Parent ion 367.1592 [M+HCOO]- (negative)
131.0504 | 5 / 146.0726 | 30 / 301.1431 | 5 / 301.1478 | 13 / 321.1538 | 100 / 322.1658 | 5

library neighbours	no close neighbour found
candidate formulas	C16H20F2N4O (+1.5 ppm), C12H27N4O2PS (+5.5 ppm), C11H20F6N4 (+5.5 ppm), C16H25F3OS (+9.9 ppm); 31 CHNOPSFCl formulas within 10 ppm
formula	C16H20F2N4O
fragments	321.1538 C16H19F2N4O-, 146.0726 C8H8N3-
rdbe	8
smiles	Cn1ccc(-c2cc(C(=O)NC3CCC(C(F)F)CC3)n[nH]2)c1
name	N-[4-(difluoromethyl)cyclohexyl]-5-(1-methyl-1H-pyrrol-3-yl)-1H-pyrazole-3-carboxamide
instrument	Bruker timsTOF Pro 2
collision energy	stepped 20/40/60 eV
ccs	194.8
